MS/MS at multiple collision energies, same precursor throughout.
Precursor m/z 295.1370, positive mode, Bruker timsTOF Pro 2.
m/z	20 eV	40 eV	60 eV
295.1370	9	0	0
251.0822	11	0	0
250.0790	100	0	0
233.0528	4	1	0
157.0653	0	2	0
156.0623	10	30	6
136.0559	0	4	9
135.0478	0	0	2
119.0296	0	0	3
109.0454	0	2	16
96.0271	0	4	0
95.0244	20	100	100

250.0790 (C12H10F2N3O+) is most intense at low collision energy but is overtaken by 95.0244 (C4H3N2O+) at high collision energy.
adduct	[M+H]+
formula	C14H16F2N4O
name	N-[2-(2,6-difluorophenyl)-2-(dimethylamino)ethyl]-1H-pyrazole-3-carboxamide
smiles	CN(C)C(CNC(=O)c1cc[nH]n1)c1c(F)cccc1F
